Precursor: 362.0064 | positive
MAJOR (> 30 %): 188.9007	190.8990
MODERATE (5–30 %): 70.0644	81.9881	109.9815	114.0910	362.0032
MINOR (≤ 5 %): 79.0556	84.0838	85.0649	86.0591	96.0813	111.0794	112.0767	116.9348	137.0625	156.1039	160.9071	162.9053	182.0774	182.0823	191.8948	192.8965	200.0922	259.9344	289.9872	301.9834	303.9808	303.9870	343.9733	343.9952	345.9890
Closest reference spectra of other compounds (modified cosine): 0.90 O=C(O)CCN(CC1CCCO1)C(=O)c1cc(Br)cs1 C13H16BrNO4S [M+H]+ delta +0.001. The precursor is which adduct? [M+H]+. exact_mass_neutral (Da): 360.9983. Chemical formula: C13H16BrNO4S. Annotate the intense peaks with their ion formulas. 188.9007 C5H2BrOS+; 160.9071 C4H2BrS+; 114.0910 C6H12NO+; 111.0794 C7H11O+; 109.9815 C5H2OS+; 96.0813 C6H10N+; 81.9881 C4H2S+; 70.0644 C4H8N+. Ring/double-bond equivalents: 6. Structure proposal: O=C(O)CCN(CC1CCCO1)C(=O)c1sccc1Br. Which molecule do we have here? 3-[1-(3-bromothiophen-2-yl)-N-[(oxolan-2-yl)methyl]formamido]propanoic acid. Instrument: Bruker timsTOF Pro 2. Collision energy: 20/40/60 eV combined. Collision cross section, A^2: 165.7.
